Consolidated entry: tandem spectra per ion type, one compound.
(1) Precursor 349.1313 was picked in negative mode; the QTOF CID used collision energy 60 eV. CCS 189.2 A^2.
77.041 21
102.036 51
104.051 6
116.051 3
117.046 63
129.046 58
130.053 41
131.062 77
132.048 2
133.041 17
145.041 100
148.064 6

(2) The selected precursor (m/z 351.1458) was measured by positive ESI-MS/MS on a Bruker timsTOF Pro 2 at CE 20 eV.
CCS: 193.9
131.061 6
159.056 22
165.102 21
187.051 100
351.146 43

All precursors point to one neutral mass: 350.1386 from 349.1313 as [M-H]-, 350.1385 from 351.1458 as [M+H]+.
Question: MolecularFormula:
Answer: C19H18N4O3
Question: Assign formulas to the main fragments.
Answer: from the [M-H]- precursor, 145.041 C8H5N2O-; 131.062 C8H7N2-; 129.046 C8H5N2-; 117.046 C7H5N2-; 102.036 C7H4N-
Question: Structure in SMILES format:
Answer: CC(=O)N(C)c1ccc(NC(=O)Cn2c(=O)cnc3ccccc32)cc1
